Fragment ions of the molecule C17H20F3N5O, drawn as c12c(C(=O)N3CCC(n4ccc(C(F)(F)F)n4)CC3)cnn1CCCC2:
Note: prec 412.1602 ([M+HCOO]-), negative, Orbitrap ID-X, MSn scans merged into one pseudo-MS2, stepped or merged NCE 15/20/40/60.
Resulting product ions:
TALL, over 30%: 44.9978. MEDIUM, 5 to 30%: 135.0178 [C4H2F3N2-]; 178.0621; 276.0985. SHORT, up to 5%: 41.9984 [CNO-]; 97.0296; 110.0360 [C4H4N3O-].
